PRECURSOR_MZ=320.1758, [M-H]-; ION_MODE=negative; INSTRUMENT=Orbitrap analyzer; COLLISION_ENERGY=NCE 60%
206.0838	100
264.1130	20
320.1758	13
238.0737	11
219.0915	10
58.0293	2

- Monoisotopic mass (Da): 321.1841
- Assigned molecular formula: C20H23N3O
- Exercise: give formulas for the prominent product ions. 264.1130 C16H14N3O-, 219.0915 C15H11N2-, 206.0838 C14H10N2-
- Identify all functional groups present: amide, benzene ring, imidazole
- Resolved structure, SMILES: c1ccccc1-c1nc2ccc(CCC(=O)NC(C)(C)C)cc2[nH]1
